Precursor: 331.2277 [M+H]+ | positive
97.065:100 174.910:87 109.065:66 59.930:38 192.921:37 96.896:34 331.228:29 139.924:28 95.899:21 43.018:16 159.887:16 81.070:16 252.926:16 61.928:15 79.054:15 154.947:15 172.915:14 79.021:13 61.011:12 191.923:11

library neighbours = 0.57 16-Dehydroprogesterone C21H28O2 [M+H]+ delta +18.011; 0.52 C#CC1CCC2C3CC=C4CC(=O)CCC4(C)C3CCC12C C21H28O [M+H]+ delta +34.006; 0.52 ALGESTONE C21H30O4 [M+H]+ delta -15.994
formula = C21H30O3
fragments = 109.065 C7H9O+; 97.065 C6H9O+; 81.070 C6H9+; 79.054 C6H7+; 43.018 C2H3O+
smiles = CC(=O)C1(O)CCC2C3CCC4=CC(=O)CCC4(C)C3CCC21C
name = hydroxyprogesterone
reported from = Homo sapiens
instrument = Orbitrap ID-X, MSn scans merged into one pseudo-MS2
collision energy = stepped or merged NCE 20/30/40/60
